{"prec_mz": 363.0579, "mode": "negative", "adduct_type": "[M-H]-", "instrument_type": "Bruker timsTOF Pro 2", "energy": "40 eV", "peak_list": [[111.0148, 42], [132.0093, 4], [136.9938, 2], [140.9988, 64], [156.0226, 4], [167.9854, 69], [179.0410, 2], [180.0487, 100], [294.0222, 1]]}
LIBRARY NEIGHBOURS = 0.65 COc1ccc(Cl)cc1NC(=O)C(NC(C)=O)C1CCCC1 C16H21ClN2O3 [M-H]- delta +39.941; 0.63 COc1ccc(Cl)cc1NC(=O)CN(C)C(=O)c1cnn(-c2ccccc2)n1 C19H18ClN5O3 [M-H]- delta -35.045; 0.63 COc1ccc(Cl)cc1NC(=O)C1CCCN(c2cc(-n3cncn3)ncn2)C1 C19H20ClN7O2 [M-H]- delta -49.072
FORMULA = C17H17ClN2O3S
GROUPS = amide, methoxy, benzene ring, thiophene, aryl chloride
SMILES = COc1ccc(Cl)cc1NC(=O)c1sc(NC(=O)C2CC2)cc1C
